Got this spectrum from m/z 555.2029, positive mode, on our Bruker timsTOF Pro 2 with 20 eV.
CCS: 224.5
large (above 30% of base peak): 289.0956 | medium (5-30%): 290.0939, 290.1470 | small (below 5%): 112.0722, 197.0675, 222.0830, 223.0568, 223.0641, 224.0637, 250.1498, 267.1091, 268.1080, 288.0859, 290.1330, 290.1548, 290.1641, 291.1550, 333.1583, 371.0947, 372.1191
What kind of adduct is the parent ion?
[2M+Na]+
Identify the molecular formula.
C13H15FN2O3
Precursor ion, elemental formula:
C26H30F2N4NaO6+
Predicted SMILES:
CC1CC(=O)NC(C(=O)Nc2cccc(F)c2O)C1
